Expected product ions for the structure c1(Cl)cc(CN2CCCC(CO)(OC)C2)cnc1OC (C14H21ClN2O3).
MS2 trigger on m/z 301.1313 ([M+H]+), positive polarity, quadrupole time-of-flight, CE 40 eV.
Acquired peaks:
high, over 30%:
156.022
mid, 5 to 30%:
87.000	114.995	128.026
